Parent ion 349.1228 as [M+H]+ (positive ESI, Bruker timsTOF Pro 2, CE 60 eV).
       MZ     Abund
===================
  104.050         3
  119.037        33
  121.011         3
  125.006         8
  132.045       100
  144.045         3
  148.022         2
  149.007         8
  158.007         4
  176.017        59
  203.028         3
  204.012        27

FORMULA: C17H20N2O4S
FRAGMENTS: 204.012 C10H6NO2S+; 176.017 C9H6NOS+; 158.007 C9H4NS+
GROUPS: carboxylic acid, amide, benzene ring, thiazole
SMILES: CC(C)Oc1ccc(-c2nc(C(=O)NC(C)(C)C(=O)O)cs2)cc1
